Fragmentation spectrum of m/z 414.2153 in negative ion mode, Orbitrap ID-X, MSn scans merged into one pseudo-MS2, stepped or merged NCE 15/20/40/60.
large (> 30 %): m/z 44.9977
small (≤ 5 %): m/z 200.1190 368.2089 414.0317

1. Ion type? [M+HCOO]-
2. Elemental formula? C20H27N5O2
3. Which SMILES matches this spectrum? CC(=O)NC1CCCN(C(=O)c2cc(C3CC3)nc3c2cnn3C(C)C)C1
